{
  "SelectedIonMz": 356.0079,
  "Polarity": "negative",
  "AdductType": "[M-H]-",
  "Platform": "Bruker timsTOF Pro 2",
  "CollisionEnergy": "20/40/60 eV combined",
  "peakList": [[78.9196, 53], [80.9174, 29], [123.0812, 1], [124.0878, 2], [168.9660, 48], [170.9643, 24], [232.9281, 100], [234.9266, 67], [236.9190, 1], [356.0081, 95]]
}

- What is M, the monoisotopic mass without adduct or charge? 357.0147
- What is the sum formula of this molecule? C13H16BrN3O2S
- In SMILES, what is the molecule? Cc1cc(Br)ccc1S(=O)(=O)Nc1cc(C(C)C)n[nH]1
- Can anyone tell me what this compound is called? 4-bromo-2-methyl-N-[3-(propan-2-yl)-1H-pyrazol-5-yl]benzene-1-sulfonamide
